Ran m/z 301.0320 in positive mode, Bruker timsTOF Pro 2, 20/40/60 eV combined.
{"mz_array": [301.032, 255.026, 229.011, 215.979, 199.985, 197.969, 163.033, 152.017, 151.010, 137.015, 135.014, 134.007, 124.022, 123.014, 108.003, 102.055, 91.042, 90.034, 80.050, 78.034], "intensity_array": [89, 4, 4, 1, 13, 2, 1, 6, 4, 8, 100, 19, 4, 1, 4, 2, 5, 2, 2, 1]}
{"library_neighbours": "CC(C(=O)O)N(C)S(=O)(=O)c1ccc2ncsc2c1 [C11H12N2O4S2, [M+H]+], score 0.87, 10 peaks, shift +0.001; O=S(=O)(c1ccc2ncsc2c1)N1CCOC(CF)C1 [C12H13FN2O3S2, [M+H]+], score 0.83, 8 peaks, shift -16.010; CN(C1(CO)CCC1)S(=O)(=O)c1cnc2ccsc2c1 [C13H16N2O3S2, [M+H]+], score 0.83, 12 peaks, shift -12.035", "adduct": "[M+H]+", "candidate_formulas": "C13H7F3O5 (+0.6 ppm), C11H16Cl2FO2P (-0.6 ppm), C11H12N2O4S2 (+2.9 ppm); 71 CHNOPSFCl formulas within 10 ppm", "formula": "C11H12N2O4S2", "fragments": "255.026 C10H11N2O2S2+, 229.011 C8H9N2O2S2+, 199.985 C7H6NO2S2+, 135.014 C7H5NS+, 134.007 C7H4NS+", "smiles": "CC(C(=O)O)N(C)S(=O)(=O)c1cnc2ccsc2c1"}
